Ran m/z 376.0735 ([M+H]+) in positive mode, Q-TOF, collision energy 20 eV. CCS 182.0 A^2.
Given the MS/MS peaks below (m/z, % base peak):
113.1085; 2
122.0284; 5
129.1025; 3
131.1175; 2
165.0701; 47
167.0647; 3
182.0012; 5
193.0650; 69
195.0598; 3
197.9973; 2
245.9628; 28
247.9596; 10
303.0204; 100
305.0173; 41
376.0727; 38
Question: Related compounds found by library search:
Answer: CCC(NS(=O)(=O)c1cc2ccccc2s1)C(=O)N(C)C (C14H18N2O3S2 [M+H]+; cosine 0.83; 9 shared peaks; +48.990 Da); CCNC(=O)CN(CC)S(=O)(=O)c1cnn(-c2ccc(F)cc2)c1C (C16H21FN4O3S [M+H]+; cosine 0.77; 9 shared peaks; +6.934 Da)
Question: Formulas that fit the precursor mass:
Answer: C11H12F2N7O4P (+1.5 ppm), C14H18ClN3O5S (+1.7 ppm), C19H15ClFNO4 (-3.0 ppm), C11H19Cl2F4NO4 (+9.3 ppm); 153 CHNOPSFCl formulas within 10 ppm
Question: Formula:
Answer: C14H18ClN3O5S
Question: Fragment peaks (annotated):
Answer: 303.0204 C11H12ClN2O4S+, 245.9628 C8H5ClNO4S+, 122.0284 C3H8NO2S+
Question: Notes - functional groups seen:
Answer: amide, lactam, sulfonamide, benzene ring, aryl chloride
Question: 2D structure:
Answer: CCN(CC(=O)NCC)S(=O)(=O)c1cc2c(cc1Cl)NC(=O)CO2
